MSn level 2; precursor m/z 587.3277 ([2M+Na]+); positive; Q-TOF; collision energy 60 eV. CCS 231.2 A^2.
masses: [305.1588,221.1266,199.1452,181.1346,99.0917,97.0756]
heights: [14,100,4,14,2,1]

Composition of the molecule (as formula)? C13H22N4O3
Elemental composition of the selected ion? C26H44N8NaO6+
For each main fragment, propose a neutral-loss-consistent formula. 305.1588 C13H22N4NaO3+, 221.1266 C10H18N2NaO2+, 181.1346 C10H17N2O+
Molecular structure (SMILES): N1(C(=O)CC(C)(C)O)CCN(C)C(c2nc(C)no2)C1
